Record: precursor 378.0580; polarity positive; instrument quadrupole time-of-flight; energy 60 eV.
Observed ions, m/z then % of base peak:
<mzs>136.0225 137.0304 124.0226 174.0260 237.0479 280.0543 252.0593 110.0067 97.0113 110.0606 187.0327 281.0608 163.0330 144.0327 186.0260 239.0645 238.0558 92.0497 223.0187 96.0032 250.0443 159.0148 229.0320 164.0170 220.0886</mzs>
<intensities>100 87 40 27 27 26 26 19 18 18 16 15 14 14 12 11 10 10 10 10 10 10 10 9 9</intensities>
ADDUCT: [M+H]+
NEUTRAL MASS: 377.0504
PRECURSOR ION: C16H16N3O4S2+
FRAGMENTS: 280.0543 C15H10N3OS+; 252.0593 C14H10N3S+; 223.0187 C9H7N2O3S+; 137.0304 C7H7NS+; 136.0225 C7H6NS+; 124.0226 C6H6NS+; 110.0067 C5H4NS+; 97.0113 C5H5S+
FORMULA: C16H15N3O4S2
RDBE: 11
GROUPS: benzene ring, thiazole
SMILES: CS(=O)(=O)c1ccc(-c2noc(-c3cnc(C4CCCO4)s3)n2)cc1
